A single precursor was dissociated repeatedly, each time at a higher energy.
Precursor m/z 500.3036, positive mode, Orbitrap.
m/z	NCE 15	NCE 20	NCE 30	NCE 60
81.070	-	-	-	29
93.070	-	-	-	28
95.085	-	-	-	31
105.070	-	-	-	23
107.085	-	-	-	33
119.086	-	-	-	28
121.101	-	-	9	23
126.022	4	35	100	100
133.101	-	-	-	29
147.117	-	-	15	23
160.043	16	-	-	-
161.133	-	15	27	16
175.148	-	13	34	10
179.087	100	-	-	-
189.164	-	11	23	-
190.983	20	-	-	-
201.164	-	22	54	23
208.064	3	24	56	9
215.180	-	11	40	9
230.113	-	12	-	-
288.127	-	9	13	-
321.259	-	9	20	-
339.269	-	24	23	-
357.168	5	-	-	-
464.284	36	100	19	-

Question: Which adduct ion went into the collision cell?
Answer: [M+H]+
Question: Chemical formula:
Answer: C26H45NO6S
Question: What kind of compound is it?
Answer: Steroids and steroid derivatives / Bile acids, alcohols and derivatives
Question: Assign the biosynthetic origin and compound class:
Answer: Terpenoids; Steroids; Cholane steroids
Question: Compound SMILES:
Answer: CC(CCC(=O)NCCS(=O)(=O)O)C1CCC2C3C(O)CC4CC(O)CCC4(C)C3CCC12C
Question: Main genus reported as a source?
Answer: Homo
